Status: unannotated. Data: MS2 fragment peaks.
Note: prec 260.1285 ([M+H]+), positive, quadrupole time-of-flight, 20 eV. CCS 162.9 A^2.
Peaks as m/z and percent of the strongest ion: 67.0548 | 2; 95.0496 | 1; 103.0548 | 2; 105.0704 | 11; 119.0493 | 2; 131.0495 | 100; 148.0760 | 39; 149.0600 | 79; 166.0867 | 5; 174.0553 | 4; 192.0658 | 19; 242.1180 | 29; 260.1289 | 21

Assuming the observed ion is [M+H]+, M is 260.1285 - 1.0073 = 259.1212 Da.
A 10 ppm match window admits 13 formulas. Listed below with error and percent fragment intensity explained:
C6H19FN5O3P +1.0 ppm, 99%
C15H17NO3 +1.5 ppm, 100%
C10H18ClN5O +4.8 ppm, 51%
C9H18N5O2P +5.4 ppm, 66%
C8H14FN7O2 +7.4 ppm, 84%
Of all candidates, C15H17NO3 explains the product ions best (+1.5 ppm, RDBE 8).
Taking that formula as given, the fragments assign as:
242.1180 C15H16NO2+, loss of water (H2O)
192.0658 C10H10NO3+, loss of C5H8
174.0553 C10H8NO2+, loss of C5H10O
166.0867 C9H12NO2+, loss of C6H6O
149.0600 C9H9O2+, loss of C6H9NO
148.0760 C9H10NO+, loss of C6H8O2
131.0495 C9H7O+, loss of C6H11NO2
105.0704 C8H9+, loss of C7H9NO3
Rough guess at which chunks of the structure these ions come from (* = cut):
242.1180 *C(=O)c1ccc(CCNC(=O)C2CC=CC2)cc1
192.0658 *C(=O)NCCc1ccc(C(=O)O)cc1
174.0553 *C(=O)NCCc1ccc(C(*)=O)cc1
166.0867 *NCCc1ccc(C(=O)O)cc1
Everything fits O=C(O)c1ccc(CCNC(=O)C2CC=CC2)cc1, a C15H17NO3 molecule.
